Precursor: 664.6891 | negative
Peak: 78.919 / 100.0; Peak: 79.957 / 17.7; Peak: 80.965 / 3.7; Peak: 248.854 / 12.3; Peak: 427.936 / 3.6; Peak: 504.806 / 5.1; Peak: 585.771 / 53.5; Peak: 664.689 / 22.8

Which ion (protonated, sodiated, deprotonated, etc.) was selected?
[M-H]-
What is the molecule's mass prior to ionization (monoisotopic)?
665.6982
Q: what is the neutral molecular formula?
C19H10Br4O5S
Determine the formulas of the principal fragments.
585.771 C19H9Br3O5S-; 504.806 C19H8Br3O2-; 248.854 C6H3Br2O-; 80.965 HO3S-; 79.957 O3S-; 78.919 Br-
Superclass/class:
Benzofuranones
Structural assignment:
O=S1(=O)OC(c2cc(Br)c(O)c(Br)c2)(c2cc(Br)c(O)c(Br)c2)c2ccccc21
Compound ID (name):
Bromophenol blue
Which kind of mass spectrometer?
Orbitrap ID-X, MSn scans merged into one pseudo-MS2
CE:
merged NCE 20/30/40/60
